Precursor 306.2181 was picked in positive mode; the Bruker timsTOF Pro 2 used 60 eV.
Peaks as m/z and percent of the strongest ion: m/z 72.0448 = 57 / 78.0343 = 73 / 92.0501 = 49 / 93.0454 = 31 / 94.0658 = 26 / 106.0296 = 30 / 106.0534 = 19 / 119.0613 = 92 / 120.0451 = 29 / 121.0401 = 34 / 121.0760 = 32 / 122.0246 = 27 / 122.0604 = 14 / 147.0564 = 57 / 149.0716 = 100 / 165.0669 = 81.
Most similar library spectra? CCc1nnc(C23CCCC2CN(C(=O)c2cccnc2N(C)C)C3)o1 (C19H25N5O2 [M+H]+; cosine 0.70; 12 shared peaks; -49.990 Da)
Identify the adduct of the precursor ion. [M+H]+
Monoisotopic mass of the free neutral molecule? 305.2103
Neutral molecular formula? C17H27N3O2
Annotated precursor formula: C17H28N3O2+
Degrees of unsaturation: 6
Please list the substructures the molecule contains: amide; pyridine
So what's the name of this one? N,N-dimethyl-6-({2-[(2-methylcyclohexyl)oxy]ethyl}amino)pyridine-3-carboxamide
Write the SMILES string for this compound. CC1CCCCC1OCCNc1ccc(C(=O)N(C)C)cn1
